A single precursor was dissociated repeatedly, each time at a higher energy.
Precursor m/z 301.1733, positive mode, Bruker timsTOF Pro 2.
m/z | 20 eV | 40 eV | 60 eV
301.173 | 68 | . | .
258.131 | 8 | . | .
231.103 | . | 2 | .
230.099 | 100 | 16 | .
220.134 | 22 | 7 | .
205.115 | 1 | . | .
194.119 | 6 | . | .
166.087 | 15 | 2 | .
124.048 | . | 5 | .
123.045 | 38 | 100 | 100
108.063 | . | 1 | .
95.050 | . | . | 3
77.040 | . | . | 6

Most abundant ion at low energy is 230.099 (C11H14F2NO2+); at high energy it is 123.045 (C7H7O2+).
ADDUCT: [M+H]+
FORMULA: C15H22F2N2O2
SMILES: CCC1CN(C(=O)c2occ(C)c2C)CCN1CC(F)F
